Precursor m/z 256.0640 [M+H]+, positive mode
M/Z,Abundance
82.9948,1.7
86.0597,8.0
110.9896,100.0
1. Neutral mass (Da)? 255.0565
2. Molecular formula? C11H13NO4S
3. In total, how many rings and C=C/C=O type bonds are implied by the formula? 6
4. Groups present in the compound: carboxylic acid, amide, morpholine, thiophene
5. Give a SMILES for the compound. O=C(O)CC1COCCN1C(=O)c1cccs1
6. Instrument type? Orbitrap ID-X
7. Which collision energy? NCE 60%
